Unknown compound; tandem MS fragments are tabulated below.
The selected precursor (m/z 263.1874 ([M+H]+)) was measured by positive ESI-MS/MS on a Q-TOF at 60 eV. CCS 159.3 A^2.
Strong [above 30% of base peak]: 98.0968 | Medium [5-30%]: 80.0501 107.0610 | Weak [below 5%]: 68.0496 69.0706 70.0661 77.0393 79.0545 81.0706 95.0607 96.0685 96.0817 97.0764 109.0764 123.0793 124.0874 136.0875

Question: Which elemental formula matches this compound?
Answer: C14H22N4O
Question: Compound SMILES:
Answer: CC(=O)N1CCC(CNc2nc(C)cnc2C)CC1
